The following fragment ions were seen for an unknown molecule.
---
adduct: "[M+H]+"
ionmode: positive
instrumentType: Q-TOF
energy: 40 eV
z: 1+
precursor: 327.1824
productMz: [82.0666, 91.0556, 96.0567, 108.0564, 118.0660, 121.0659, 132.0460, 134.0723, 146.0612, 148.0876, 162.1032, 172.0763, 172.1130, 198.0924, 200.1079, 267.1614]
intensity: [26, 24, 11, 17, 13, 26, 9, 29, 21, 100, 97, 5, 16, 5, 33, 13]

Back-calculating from [M+H]+, 327.1824 - 1.0073 yields a neutral mass of 326.1751 Da.
Filtering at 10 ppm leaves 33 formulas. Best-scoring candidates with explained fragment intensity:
C18H22N4O2 +2.6 ppm, 100%
C11H19FN10O +7.3 ppm, 100%
C13H20F2N8 -8.5 ppm, 100%
Fragment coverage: C18H22N4O2 equals C13H20F2N8. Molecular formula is C18H22N4O2 (+2.6 ppm, RDBE 10).
The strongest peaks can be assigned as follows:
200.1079 C13H14NO+, loss of C5H9N3O
162.1032 C9H12N3+, loss of C9H11NO2
148.0876 C8H10N3+, loss of C10H13NO2
134.0723 C7H8N3+, loss of C11H15NO2
121.0659 C8H9O+, loss of C10H14N4O
91.0556 C7H7+, loss of C11H16N4O2; benzyl/tropylium
82.0666 C5H8N+, loss of C13H15N3O2
Bond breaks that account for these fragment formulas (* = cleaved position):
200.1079 *C1CCN(C(=O)C(*)c2ccccc2)CC1
162.1032 *CCC(CC*)Nc1cccnn1
121.0659 *C(OC)c1ccccc1
91.0556 *C(*)c1ccccc1
Thus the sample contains 2-methoxy-2-phenyl-1-{4-[(pyridazin-3-yl)amino]piperidin-1-yl}ethan-1-one (C18H22N4O2), drawn as COC(C(=O)N1CCC(Nc2cccnn2)CC1)c1ccccc1.
